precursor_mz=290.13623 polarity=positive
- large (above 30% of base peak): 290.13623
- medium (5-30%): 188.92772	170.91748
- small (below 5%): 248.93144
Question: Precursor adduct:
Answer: [M+Na]+
Question: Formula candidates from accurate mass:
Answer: C14H21NO4 (-0.2 ppm), C9H22ClN5O2 (+3.0 ppm), C8H22N5O3P (+3.7 ppm), C11H22FNO5 (-4.5 ppm); 7 CHNOPSFCl formulas within 5 ppm
Question: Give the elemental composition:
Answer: C14H21NO4
Question: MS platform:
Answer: Orbitrap ID-X
Question: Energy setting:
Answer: 20% (normalized)
